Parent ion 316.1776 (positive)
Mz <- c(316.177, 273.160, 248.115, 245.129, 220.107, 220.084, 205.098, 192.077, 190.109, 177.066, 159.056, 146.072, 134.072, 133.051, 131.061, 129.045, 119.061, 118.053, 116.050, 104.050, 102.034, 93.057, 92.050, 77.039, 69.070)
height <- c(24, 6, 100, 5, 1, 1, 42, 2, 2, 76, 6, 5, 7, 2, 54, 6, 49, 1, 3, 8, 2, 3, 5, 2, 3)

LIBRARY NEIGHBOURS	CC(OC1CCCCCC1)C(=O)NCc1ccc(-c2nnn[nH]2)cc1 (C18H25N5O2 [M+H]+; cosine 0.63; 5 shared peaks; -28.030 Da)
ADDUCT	[M+H]+
CANDIDATE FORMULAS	C11H24F3N5S (-0.4 ppm), C16H21N5O2 (+2.5 ppm), C11H21F4N5O (+6.7 ppm), C12H27ClFN3O3 (-6.9 ppm); 23 CHNOPSFCl formulas within 10 ppm
FORMULA	C16H21N5O2
FRAGMENTS	248.115 C11H14N5O2+, 116.050 C8H6N+, 104.050 C7H6N+, 92.050 C6H6N+
SMILES	CCn1nnnc1-c1cccc(NC(=O)COC2CCCC2)c1
NAME	2-(cyclopentyloxy)-N-[3-(1-ethyl-1H-1,2,3,4-tetrazol-5-yl)phenyl]acetamide
INSTRUMENT	Bruker timsTOF Pro 2
COLLISION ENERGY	stepped 20/40/60 eV
CCS	183.1
